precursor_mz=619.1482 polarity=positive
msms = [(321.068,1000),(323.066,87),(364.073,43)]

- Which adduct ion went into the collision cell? [2M+Na]+
- What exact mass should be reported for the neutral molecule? 298.0787
- Based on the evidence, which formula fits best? C13H15FN2O3S
- Which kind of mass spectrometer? Bruker timsTOF Pro 2
- CE: stepped 20/40/60 eV
- Collision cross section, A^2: 243.5
